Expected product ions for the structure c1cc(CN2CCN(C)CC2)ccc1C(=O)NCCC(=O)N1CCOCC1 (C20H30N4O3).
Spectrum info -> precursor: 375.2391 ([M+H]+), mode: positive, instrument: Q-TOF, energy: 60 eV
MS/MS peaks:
peaks = {
    119.049: (100, "C8H7O+"),
    91.054: (58, "C7H7+"),
    143.073: (58, "C10H9N+"),
    114.055: (33, "C5H8NO2+"),
    118.042: 18,
    70.029: (18, "C3H4NO+"),
    105.034: (16, "C7H5O+"),
    117.057: (16, "C8H7N+"),
    116.050: (15, "C8H6N+"),
    90.047: (15, "C7H6+"),
    170.060: (11, "C11H8NO+"),
    131.050: (11, "C9H7O+"),
    88.076: (10, "C4H10NO+"),
    86.060: (10, "C4H8NO+"),
    132.081: (9, "C9H10N+"),
    118.065: (8, "C8H8N+")
}
Collision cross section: 215.8
